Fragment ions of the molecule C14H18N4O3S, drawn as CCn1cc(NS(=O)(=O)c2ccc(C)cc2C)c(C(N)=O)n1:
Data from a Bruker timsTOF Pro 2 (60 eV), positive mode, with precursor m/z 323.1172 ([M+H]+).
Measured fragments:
184.0869 9
169.0765 5
155.0666 5
154.0856 5
142.0536 6
137.0588 38
133.0653 20
110.0721 60 C5H8N3+
110.0354 17 C4H4N3O+
109.0515 7 C4H5N4+
108.0565 10 C5H6N3+
105.0703 71 C8H9+
103.0549 31 C8H7+
94.0407 100 C4H4N3+
91.0551 30 C7H7+
84.0691 12
83.0613 10
79.0550 32
77.0391 41 C6H5+
69.0455 11
Ion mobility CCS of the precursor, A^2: 170.6
